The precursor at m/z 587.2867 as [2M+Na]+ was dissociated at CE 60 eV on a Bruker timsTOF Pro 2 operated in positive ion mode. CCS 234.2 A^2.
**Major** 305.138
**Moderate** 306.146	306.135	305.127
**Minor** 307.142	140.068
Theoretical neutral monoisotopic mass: 282.1481. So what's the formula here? C16H18N4O. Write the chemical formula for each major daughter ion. 305.138 C16H18N4NaO+.
